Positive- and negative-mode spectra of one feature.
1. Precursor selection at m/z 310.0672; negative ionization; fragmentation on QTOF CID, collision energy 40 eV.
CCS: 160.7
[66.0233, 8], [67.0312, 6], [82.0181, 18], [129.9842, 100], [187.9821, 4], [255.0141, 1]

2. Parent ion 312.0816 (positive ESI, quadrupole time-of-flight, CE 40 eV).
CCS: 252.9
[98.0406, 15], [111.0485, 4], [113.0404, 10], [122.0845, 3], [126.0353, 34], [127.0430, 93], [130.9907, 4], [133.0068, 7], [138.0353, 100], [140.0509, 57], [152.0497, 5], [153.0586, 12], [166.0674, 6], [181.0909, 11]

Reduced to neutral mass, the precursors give 311.0745 from 310.0672 as [M-H]-, 311.0743 from 312.0816 as [M+H]+.
formula	C13H14FN3O3S
fragments	from the [M-H]- precursor, 187.9821 C6H3FNO3S-, 129.9842 C3H2N2O2S-
smiles	O=S(=O)(Nc1cc(F)ccc1OCC1CC1)c1cn[nH]c1
